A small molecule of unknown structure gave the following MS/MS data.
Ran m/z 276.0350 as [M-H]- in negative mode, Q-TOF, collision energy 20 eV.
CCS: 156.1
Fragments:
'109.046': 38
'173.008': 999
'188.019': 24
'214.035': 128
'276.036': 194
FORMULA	C10H12FNO5S
SMILES	Cc1cc(S(=O)(=O)NC(CO)C(=O)O)ccc1F
